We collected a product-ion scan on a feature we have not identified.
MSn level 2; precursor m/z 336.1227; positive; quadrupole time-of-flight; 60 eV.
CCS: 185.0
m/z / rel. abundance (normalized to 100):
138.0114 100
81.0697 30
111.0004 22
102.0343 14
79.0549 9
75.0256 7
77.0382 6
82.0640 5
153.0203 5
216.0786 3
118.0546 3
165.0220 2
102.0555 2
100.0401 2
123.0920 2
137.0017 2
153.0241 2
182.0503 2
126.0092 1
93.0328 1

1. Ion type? [M+H]+
2. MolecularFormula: C15H18ClN5O2
3. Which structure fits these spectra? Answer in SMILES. CC1(C)CC(NC(=O)Cn2nnc(-c3ccc(Cl)cc3)n2)CO1
